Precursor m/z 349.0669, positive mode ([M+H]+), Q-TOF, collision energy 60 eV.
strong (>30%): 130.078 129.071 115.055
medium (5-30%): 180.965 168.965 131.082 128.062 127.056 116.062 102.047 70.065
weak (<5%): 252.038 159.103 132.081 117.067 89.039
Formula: C15H17BrN4O. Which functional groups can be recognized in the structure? amide; benzene ring; piperidine; aryl bromide. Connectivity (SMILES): O=C(Cn1ccnn1)N1CCC(c2ccccc2Br)CC1.
